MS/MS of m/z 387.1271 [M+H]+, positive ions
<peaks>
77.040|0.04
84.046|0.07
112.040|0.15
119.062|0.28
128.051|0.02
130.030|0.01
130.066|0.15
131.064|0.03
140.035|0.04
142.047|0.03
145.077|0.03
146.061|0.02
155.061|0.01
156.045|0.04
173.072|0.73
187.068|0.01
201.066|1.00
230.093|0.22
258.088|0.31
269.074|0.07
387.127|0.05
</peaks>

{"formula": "C19H16F2N4O3", "rdbe": "13", "smiles": "O=C(CCc1nc(-c2ccccc2)no1)NCC(=O)Nc1ccc(F)c(F)c1", "name": "N-{[(3,4-difluorophenyl)carbamoyl]methyl}-3-(3-phenyl-1,2,4-oxadiazol-5-yl)propanamide", "instrument": "Bruker timsTOF Pro 2", "collision_energy": "stepped 20/40/60 eV", "ccs": "182.1"}
